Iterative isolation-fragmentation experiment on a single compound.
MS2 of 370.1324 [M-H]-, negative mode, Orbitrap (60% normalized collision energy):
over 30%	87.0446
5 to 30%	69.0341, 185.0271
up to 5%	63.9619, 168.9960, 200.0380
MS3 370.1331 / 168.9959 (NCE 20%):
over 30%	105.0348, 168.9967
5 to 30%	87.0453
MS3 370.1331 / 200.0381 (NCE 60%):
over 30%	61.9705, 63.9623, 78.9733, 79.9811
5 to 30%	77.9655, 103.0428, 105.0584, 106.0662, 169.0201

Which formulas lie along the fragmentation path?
C17H24NO6S-, minus C10H19NO3 gives C7H5O3S-
C17H24NO6S-, minus C9H14O3 gives C8H10NO3S-
1. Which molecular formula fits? C17H25NO6S
2. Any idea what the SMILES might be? COCc1cccc(S(=O)(=O)N2CCC(O)(C(C)(C)C(=O)O)CC2)c1
